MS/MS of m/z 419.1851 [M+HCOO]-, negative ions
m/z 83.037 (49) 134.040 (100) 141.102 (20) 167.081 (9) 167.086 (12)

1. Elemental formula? C18H23FN6O2
2. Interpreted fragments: 141.102 C7H13N2O-; 134.040 C8H5FN-; 83.037 C2H3N4-
3. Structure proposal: Cc1nnnn1C(Cc1ccc(F)cc1)C(=O)N1CCC(CC(N)=O)CC1
4. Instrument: Bruker timsTOF Pro 2
5. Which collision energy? 40 eV
6. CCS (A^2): 193.2
